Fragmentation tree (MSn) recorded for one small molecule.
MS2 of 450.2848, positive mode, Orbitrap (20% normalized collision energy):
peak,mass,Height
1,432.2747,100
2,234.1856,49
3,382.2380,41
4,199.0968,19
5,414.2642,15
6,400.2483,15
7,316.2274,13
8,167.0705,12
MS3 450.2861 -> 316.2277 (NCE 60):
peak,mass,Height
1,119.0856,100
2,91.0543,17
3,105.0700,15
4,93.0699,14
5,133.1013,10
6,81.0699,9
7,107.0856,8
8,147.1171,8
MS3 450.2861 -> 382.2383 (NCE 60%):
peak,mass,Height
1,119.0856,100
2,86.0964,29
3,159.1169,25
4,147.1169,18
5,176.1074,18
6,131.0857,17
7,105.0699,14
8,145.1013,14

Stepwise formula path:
C25H40NO6+ -(C5H10O4)-> C20H30NO2+
C25H40NO6+ -(CH8O3)-> C24H32NO3+
Question: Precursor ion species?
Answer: [M+H]+
Question: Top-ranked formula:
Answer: C25H39NO6
Question: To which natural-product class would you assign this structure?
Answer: Alkaloids > Pseudoalkaloids
Question: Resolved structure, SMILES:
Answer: C(O)(C=CC(=O)OC)C(O)CCC(C)=CC1C=C(C)C(C)C2C(CC(C)C)NC(=O)C12O
Question: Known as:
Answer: Amiaspochalasin I
Question: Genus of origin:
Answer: Aspergillus
